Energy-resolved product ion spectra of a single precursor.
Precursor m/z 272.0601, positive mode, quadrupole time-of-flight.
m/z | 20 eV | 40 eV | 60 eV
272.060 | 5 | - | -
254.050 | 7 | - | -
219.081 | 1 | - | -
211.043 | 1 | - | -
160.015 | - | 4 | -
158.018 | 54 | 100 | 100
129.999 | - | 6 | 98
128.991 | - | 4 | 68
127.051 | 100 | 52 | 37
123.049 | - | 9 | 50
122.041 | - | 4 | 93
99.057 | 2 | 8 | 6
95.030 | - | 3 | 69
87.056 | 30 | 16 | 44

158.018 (C7H6ClFN+) becomes the base peak at high energy, while 127.051 (C5H7N2O2+) holds that role at low energy.
- What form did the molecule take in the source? [M+H]+
- Which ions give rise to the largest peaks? 158.018 C7H6ClFN+; 129.999 C6H4ClF+; 128.991 C6H3ClF+; 127.051 C5H7N2O2+; 123.049 C7H6FN+; 122.041 C7H5FN+; 95.030 C6H4F+; 87.056 C3H7N2O+
- What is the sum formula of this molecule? C11H11ClFN3O2
- Putative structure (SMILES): O=C(CNc1ccc(F)c(Cl)c1)N1CCNC1=O
